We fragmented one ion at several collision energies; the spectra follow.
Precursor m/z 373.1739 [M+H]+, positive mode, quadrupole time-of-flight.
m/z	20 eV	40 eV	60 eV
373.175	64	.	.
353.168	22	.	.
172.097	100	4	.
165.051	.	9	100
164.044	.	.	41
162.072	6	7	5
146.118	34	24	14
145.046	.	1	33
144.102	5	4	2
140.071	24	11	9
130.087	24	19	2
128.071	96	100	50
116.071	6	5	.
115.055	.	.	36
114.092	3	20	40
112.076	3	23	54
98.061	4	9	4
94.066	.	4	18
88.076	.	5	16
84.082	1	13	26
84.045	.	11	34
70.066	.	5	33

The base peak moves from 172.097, C8H14NO3+, at the lowest energy to 165.051, C10H7F2+, at the highest.
{"fragments": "353.168 C18H23F2N2O3+, 172.097 C8H14NO3+, 165.051 C10H7F2+, 164.044 C10H6F2+, 146.118 C7H16NO2+, 130.087 C6H12NO2+, 128.071 C6H10NO2+, 114.092 C6H12NO+", "formula": "C18H23F3N2O3", "name": "2-(methoxymethyl)-6-methyl-N-{2-[2-(trifluoromethyl)phenyl]cyclopropyl}morpholine-4-carboxamide", "smiles": "COCC1CN(C(=O)NC2CC2c2ccccc2C(F)(F)F)CC(C)O1"}
